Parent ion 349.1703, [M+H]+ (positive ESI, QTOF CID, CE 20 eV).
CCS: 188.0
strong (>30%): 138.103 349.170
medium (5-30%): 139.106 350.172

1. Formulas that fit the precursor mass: C17H21F5N2 (+1.5 ppm), C17H24N4O2S (+2.9 ppm), C14H23ClF2N6 (-3.0 ppm); 55 CHNOPSFCl formulas within 10 ppm
2. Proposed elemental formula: C17H24N4O2S
3. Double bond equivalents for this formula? 8
4. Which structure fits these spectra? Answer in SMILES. Cc1nnc(C(NS(=O)(=O)c2ccc3c(c2)CCCC3)C(C)C)[nH]1
